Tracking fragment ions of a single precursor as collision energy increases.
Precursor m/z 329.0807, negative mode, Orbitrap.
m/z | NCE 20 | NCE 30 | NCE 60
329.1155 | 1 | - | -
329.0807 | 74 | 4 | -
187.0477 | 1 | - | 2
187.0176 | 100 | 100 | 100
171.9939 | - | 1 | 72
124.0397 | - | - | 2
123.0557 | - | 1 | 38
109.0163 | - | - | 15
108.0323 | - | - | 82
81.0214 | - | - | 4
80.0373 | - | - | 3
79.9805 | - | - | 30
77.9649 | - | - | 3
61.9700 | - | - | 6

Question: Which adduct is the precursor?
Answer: [M-H]-
Question: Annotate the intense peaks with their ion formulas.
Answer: 187.0176 C6H7N2O3S-, 171.9939 C5H4N2O3S-, 109.0163 C5H3NO2-, 79.9805 H2NO2S-
Question: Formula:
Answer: C13H18N2O6S
Question: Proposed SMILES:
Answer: COc1cncc(S(=O)(=O)NCC2(C(=O)O)CCOCC2)c1
